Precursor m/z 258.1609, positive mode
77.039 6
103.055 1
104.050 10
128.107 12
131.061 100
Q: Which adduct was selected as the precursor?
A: [M+H]+
Q: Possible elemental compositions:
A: C7H21ClFN7 (+2.0 ppm), C15H19N3O (+3.2 ppm), C9H21F2N3O3 (-5.7 ppm), C10H19F4N3 (+8.2 ppm), C12H23N3OS (-10.0 ppm); 9 CHNOPSFCl formulas within 10 ppm
Q: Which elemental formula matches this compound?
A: C15H19N3O
Q: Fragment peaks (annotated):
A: 131.061 C8H7N2+; 128.107 C7H14NO+; 77.039 C6H5+
Q: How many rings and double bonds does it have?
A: 8
Q: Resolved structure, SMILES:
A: c1ccc2c(CN3CCCC4COCC43)n[nH]c2c1
Q: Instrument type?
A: Bruker timsTOF Pro 2
Q: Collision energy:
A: 40 eV
Q: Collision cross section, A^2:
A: 160.7
